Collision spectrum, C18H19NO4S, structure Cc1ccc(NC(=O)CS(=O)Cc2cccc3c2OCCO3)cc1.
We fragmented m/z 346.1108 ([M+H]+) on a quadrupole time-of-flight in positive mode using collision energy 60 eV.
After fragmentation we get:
Masse 149.0600, Int. 100 / Masse 131.0508, Int. 6 / Masse 123.0445, Int. 16 / Masse 121.0663, Int. 10 / Masse 107.0491, Int. 13 / Masse 105.0337, Int. 56 / Masse 103.0545, Int. 36 / Masse 93.0696, Int. 22 / Masse 93.0331, Int. 9 / Masse 91.0542, Int. 29 / Masse 77.0385, Int. 98 / Masse 65.0376, Int. 5
Collision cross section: 174.2
